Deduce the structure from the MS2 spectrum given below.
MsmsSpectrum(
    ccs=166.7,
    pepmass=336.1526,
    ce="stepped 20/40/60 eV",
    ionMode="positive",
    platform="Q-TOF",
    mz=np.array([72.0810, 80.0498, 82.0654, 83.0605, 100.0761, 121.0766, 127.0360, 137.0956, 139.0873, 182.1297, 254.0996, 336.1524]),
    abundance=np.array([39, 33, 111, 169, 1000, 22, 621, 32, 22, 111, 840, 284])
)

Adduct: [M+H]+
Neutral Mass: 335.1445
Precursor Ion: C17H20F2N3O2+
Formula: C17H19F2N3O2
Smiles: Cn1cc(C2(C)CN(C(=O)Cc3cc(F)ccc3F)CCO2)cn1
